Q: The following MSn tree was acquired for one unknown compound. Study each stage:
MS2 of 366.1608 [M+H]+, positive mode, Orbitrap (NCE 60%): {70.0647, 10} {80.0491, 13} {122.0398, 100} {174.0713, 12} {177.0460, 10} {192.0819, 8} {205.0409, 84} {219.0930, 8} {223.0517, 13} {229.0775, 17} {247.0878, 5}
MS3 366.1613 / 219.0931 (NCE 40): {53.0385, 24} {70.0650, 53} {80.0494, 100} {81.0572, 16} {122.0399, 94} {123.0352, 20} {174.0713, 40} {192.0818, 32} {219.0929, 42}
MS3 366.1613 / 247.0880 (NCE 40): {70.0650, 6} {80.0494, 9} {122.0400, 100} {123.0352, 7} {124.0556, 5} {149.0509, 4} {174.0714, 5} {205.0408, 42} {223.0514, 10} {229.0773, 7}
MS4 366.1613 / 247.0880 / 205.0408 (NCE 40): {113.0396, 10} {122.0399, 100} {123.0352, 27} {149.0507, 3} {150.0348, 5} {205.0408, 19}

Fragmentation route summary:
C21H21FN3O2+, minus C9H9NO gives C12H12FN2O+
C21H21FN3O2+, minus C8H9N gives C13H12FN2O2+, minus C3H6 gives C10H6FN2O2+
Suggest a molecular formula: C21H20FN3O2. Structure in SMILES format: C1CN(C(=O)c2nn(-c3ccc(F)cc3)cc2OCCC)c2ccccc21.
